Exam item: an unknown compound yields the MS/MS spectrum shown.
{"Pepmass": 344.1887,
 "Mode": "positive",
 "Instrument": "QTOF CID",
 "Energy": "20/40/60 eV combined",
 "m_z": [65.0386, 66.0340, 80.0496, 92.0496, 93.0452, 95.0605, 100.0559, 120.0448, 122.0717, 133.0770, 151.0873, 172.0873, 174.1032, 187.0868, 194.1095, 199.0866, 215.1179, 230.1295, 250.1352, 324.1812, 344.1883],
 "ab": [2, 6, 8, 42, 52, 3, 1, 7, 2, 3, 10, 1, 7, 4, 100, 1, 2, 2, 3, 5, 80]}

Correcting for [M+H]+, the parent compound comes out at 344.1887 - 1.0073 = 343.1814 Da.
Accurate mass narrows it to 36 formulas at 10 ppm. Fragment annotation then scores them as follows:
C20H26ClN3 -0.3 ppm, 97%
C15H23F2N5O2 -1.6 ppm, 97%
C18H22FN5O +1.7 ppm, 100%
C18H25N5S -4.8 ppm, 97%
Checked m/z 324.1812 again - fits C18H22N5O+ under C18H22FN5O, nothing fits under C20H26ClN3.
best_formula=C18H22FN5O ppm_error=+1.7 rdbe=10
Fragments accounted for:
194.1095 C10H13FN3+, loss of C8H10N2O
151.0873 C8H11N2O+, loss of C10H12FN3
93.0452 C5H5N2+, loss of C13H18FN3O
92.0496 C6H6N+, loss of C12H17FN4O
80.0496 C5H6N+, loss of C13H17FN4O
Portions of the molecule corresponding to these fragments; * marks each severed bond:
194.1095 *CC1CC(F)CN1Cc1cncnc1
151.0873 *N(C)C(=O)c1ncccc1C
93.0452 *Cc1cncnc1
92.0496 *c1ncccc1C
Taken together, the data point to N-{[(2S,4S)-4-fluoro-1-[(pyrimidin-5-yl)methyl]pyrrolidin-2-yl]methyl}-N,3-dimethylpyridine-2-carboxamide (C18H22FN5O; Cc1cccnc1C(=O)N(C)CC1CC(F)CN1Cc1cncnc1).
